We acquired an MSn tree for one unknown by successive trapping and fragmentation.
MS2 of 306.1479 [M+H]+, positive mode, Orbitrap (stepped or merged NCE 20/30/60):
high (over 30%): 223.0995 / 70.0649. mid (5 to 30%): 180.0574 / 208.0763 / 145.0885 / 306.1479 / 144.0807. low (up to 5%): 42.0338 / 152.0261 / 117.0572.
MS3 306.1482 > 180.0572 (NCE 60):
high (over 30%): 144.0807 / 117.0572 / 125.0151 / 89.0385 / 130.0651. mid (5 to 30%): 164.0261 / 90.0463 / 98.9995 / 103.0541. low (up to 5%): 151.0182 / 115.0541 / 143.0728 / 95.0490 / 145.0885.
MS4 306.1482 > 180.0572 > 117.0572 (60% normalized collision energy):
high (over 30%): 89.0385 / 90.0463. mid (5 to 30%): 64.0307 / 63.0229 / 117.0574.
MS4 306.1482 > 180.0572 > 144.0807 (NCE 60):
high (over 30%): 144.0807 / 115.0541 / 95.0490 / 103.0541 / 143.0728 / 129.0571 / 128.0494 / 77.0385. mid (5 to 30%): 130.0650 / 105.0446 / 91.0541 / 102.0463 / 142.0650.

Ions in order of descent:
C15H21ClN5+ -(C5H10N4)-> C10H11ClN+ -(C2H4Cl)-> C8H7N+
C15H21ClN5+ -(C5H10N4)-> C10H11ClN+ -(ClH)-> C10H10N+
1. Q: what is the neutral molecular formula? C15H20ClN5
2. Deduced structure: Cc1ccc(Cl)cc1N1CCN(Cc2nncn2C)CC1
